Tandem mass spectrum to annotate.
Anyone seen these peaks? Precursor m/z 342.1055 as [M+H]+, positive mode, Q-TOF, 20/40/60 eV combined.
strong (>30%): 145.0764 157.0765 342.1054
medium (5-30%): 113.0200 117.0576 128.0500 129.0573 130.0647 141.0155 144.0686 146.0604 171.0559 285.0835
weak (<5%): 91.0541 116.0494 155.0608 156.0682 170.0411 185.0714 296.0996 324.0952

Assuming [M+H]+, what neutral mass results? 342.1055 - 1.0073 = 341.0982 Da.
Mass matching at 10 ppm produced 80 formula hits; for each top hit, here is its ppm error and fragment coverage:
C13H19N5O2S2 +0.6 ppm, 100%
C13H11N9O3 -0.8 ppm, 100%
C15H14F3N3O3 -1.5 ppm, 100%
C18H13F2N3O2 +1.9 ppm, 100%
C12H15N5O7 +3.2 ppm, 100%
Tie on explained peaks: C18H13F2N3O2 vs C13H11N9O3. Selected C18H13F2N3O2 at +1.9 ppm, RDBE 13.
Fragment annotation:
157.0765 C10H9N2+, loss of C8H5F2NO2
145.0764 C9H9N2+, loss of C9H5F2NO2
144.0686 C9H8N2+, loss of C9H6F2NO2
141.0155 C7H3F2O+, loss of C11H11N3O
129.0573 C9H7N+, loss of C9H7F2N2O2
128.0500 C9H6N+, loss of C9H8F2N2O2
113.0200 C6H3F2+, loss of C12H11N3O2
Fragmentation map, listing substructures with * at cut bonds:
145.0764 *Nc1ccc2ncccc2c1
144.0686 *Nc1ccc2ncccc2c1
141.0155 *C(=O)c1ccc(F)c(F)c1
129.0573 *c1ccc2ncccc2c1
Everything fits O=C(CNC(=O)c1ccc(F)c(F)c1)Nc1ccc2ncccc2c1, a C18H13F2N3O2 molecule.
